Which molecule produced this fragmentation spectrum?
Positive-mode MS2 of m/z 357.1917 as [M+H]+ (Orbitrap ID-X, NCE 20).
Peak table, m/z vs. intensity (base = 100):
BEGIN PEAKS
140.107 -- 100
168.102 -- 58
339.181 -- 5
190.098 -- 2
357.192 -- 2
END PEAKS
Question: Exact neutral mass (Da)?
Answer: 356.1848
Question: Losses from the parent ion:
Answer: H2O (water) to 339.181
Question: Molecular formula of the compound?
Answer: C19H24N4O3
Question: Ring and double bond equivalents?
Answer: 10
Question: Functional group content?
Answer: amide, lactam, methoxy, benzene ring, pyrazole
Question: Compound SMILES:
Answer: COc1ccccc1-c1cc(NC(=O)C(C(C)C)N2CCCC2=O)n[nH]1
Question: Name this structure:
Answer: N-[3-(2-methoxyphenyl)-1H-pyrazol-5-yl]-3-methyl-2-(2-oxopyrrolidin-1-yl)butanamide
